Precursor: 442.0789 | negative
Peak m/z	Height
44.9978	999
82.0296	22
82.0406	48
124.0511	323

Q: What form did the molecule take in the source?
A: [M+HCOO]-
Q: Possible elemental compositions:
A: C13H21ClN3O7P (+0.3 ppm), C18H15ClF3N3O2 (+0.5 ppm), C11H25FNO7PS2 (+3.2 ppm); 93 CHNOPSFCl formulas within 5 ppm
Q: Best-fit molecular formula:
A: C18H15ClF3N3O2
Q: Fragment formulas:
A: 124.0511 C5H6N3O-, 82.0406 C3H4N3-
Q: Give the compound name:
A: Mefentrifluconazole
Q: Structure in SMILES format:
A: c1ncnn1CC(C)(O)c1ccc(Oc2ccc(Cl)cc2)cc1C(F)(F)F
Q: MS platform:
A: Orbitrap ID-X
Q: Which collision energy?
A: NCE 15/20/60 merged
